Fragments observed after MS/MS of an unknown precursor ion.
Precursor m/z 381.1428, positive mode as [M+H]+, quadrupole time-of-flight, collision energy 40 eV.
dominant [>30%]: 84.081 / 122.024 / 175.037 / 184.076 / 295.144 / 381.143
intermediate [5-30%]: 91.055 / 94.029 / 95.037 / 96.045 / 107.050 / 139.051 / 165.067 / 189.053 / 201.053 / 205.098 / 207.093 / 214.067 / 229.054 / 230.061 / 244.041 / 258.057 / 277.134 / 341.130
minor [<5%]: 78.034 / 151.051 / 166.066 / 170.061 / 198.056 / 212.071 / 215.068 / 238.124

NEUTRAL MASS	380.1348
PRECURSOR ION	C19H20F3N2O3+
FRAGMENTS	341.130 C19H18FN2O3+; 295.144 C18H19N2O2+; 175.037 C8H6F3O+; 95.037 C5H5NO+; 84.081 C5H10N+
DIAGNOSTIC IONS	91.055 = benzyl/tropylium
FORMULA	C19H19F3N2O3
RDBE	10
GROUPS	amide, benzene ring, pyridine, pyrrolidine, trifluoromethyl
SMILES	c1c(C(=O)N2CCCC2(C)Cc2ccc(OC(F)(F)F)cc2)cc[nH]c1=O
